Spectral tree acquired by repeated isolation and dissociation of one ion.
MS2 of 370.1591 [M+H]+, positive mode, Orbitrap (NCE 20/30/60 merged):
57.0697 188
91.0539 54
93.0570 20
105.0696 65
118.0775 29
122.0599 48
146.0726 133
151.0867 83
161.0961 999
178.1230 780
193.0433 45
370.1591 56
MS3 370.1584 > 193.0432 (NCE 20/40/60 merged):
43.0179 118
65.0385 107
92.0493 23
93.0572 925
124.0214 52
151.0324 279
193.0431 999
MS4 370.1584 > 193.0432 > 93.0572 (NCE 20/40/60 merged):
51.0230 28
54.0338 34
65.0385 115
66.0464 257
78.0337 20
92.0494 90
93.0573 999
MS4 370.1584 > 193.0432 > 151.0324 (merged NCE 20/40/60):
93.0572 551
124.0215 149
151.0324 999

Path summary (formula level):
C20H24N3O2S+ -(C11H15NO)-> C9H9N2OS+ -(C3H2NOS)-> C6H7N+
C20H24N3O2S+ -(C11H15NO)-> C9H9N2OS+ -(C2H2O)-> C7H7N2S+
State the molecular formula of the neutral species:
C20H23N3O2S
What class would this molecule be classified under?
Benzene and substituted derivatives / N-phenylthioureas
What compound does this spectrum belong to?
Tenovin-1
Best-matching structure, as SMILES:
CC(=O)Nc1ccc(NC(=S)NC(=O)c2ccc(C(C)(C)C)cc2)cc1
